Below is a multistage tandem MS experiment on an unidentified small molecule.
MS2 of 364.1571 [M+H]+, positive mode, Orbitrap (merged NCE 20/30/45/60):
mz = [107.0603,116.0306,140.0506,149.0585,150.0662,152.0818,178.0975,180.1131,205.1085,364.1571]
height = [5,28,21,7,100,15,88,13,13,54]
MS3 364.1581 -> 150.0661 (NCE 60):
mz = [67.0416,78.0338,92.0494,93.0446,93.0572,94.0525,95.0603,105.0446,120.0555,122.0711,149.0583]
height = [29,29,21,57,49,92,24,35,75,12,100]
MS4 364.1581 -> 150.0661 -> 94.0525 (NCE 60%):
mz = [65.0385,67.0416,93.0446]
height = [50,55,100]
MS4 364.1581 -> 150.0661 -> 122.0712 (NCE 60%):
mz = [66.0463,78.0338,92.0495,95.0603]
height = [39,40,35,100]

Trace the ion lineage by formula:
C17H20F2N5O2+ -(C10H12F2N2O)-> C7H8N3O+ -(C2H2NO)-> C5H6N2+
C17H20F2N5O2+ -(C10H12F2N2O)-> C7H8N3O+ -(CO)-> C6H8N3+
Q: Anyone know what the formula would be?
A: C17H19F2N5O2
Q: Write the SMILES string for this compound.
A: CCn1nc2c(cc1=O)CN(C(=O)NC(C)c1c(F)cncc1F)CC2
